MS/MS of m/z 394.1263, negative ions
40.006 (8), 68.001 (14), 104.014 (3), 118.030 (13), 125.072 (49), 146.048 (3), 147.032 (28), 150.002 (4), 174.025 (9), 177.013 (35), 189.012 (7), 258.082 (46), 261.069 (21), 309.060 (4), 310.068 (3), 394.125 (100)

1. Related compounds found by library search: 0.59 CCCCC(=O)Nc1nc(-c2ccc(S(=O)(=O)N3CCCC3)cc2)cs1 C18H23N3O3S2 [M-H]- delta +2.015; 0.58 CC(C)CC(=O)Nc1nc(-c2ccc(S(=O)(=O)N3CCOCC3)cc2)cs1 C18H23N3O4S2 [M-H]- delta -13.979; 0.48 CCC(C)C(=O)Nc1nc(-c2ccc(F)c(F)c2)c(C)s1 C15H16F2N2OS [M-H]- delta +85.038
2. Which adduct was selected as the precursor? [M-H]-
3. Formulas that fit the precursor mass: C18H25N3O3S2 (-0.4 ppm), C18H17N7O4 (-1.6 ppm), C11H22F4N5O4P (-2.5 ppm); 66 CHNOPSFCl formulas within 5 ppm
4. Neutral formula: C18H25N3O3S2
5. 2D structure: CCC(C)C(=O)Nc1nc(-c2ccc(S(=O)(=O)N(CC)CC)cc2)cs1
6. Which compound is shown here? FASN-IN-1
7. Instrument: Orbitrap ID-X, MSn scans merged into one pseudo-MS2
8. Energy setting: merged NCE 20/40/45/60
